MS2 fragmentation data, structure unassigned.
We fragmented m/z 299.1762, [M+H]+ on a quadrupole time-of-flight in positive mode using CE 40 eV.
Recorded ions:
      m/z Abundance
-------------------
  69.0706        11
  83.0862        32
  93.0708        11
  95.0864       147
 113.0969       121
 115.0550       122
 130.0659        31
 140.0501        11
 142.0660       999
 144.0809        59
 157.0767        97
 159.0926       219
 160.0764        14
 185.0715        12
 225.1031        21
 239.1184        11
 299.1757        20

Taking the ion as [M+H]+, the neutral mass is 299.1762 - 1.0073 = 298.1689 Da.
Entry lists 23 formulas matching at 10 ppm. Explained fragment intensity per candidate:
C9H24FN6O2P +2.3 ppm, 96%
C18H22N2O2 +2.7 ppm, 97%
C8H20F2N8O2 +4.0 ppm, 99%
Result: C18H22N2O2 (+2.7 ppm, RDBE 9). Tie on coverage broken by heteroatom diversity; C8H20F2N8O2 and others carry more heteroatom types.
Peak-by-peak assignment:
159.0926 C10H11N2+, loss of C8H12O2
157.0767 C10H9N2+, loss of C8H14O2
144.0809 C10H10N+, loss of C8H13NO2
142.0660 C10H8N+, loss of C8H15NO2
130.0659 C9H8N+, loss of C9H15NO2
113.0969 C7H13O+, loss of C11H10N2O
95.0864 C7H11+, loss of C11H12N2O2
83.0862 C6H11+, loss of C12H12N2O2
Assign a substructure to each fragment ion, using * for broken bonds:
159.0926 *NCc1cnc2ccccc2c1
157.0767 *NCc1cnc2ccccc2c1
144.0809 *Cc1cnc2ccccc2c1
142.0660 *Cc1cnc2ccccc2c1
This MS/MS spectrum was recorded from CCC1(C(=O)NCc2cnc3ccccc3c2)CCOCC1, which has the formula C18H22N2O2.
